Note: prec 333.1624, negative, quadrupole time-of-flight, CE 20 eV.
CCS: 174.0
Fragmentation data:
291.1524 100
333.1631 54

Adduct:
[M-H]-
Which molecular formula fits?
C18H23FN2O3
Does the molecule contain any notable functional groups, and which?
amide; benzene ring; morpholine; aryl fluoride
Connectivity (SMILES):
CC(=O)N1CCOCC1C(=O)NC1CCCC1c1ccc(F)cc1
